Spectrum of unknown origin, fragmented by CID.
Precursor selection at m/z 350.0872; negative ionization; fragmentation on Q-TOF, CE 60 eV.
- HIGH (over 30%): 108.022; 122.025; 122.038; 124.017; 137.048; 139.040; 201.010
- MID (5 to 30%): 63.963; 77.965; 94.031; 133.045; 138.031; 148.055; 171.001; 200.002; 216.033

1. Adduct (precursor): [M-H]-
2. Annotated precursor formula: C17H17FNO4S-
3. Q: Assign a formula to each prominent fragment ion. 216.033 C8H10NO4S-, 201.010 C7H7NO4S-, 200.002 C7H6NO4S-, 148.055 C9H7FN-, 133.045 C9H6F-, 122.038 C7H6O2-, 77.965 NO2S-, 63.963 O2S-
4. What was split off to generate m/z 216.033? C9H7F
5. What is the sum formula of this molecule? C17H18FNO4S
6. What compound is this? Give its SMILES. COc1cc(OC)cc(S(=O)(=O)NC2CCc3cc(F)ccc32)c1
